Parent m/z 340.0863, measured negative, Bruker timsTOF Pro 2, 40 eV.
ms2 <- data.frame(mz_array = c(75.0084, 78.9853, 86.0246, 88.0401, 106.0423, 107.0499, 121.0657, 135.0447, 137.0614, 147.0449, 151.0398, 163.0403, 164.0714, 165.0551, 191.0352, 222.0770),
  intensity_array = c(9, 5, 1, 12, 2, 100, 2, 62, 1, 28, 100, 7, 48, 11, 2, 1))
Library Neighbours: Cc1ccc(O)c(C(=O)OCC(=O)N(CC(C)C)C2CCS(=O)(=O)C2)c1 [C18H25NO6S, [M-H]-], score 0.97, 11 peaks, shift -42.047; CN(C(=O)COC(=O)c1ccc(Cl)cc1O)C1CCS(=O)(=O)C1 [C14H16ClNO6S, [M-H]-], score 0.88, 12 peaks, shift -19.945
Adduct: [M-H]-
Formula: C15H19NO6S
Smiles: Cc1cccc(C(=O)OCC(=O)N(C)C2CCS(=O)(=O)C2)c1O
Name: [(1,1-dioxo-1lambda6-thiolan-3-yl)(methyl)carbamoyl]methyl 2-hydroxy-3-methylbenzoate
